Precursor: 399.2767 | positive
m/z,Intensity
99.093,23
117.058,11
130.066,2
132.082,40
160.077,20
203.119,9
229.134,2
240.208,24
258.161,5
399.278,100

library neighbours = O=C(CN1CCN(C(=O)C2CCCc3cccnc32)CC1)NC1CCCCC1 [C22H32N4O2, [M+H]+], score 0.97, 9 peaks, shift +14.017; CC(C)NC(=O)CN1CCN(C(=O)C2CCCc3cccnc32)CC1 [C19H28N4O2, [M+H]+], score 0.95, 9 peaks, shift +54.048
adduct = [M+H]+
candidate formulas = C18H37F3N4S (+0.8 ppm), C23H34N4O2 (+3.1 ppm), C16H39FN6S2 (+8.2 ppm), C16H39N4O5P (+9.1 ppm), C21H33F3N4 (+9.3 ppm); 39 CHNOPSFCl formulas within 10 ppm
formula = C23H34N4O2
precursor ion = C23H35N4O2+
rdbe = 9
smiles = CC1CCC(NC(=O)CN2CCN(C(=O)C3CCCc4cccnc43)CC2)CC1
instrument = Bruker timsTOF Pro 2
collision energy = 20/40/60 eV combined
ccs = 201.4
